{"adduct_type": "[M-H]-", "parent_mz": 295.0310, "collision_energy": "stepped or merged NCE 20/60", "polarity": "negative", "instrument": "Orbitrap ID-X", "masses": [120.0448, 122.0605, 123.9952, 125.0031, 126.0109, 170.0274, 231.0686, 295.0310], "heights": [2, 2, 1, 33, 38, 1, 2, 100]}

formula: C13H13ClN2O2S
smiles: Cc1ccc(S(=O)(=O)Nc2ccc(Cl)cc2)cc1N
